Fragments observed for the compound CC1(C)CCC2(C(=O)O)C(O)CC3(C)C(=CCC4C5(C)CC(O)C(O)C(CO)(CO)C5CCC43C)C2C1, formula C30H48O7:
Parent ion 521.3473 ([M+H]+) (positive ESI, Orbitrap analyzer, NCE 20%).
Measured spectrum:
187.148:17 203.143:34 421.310:14 449.303:16 455.315:100 467.315:16 485.326:96 503.336:39
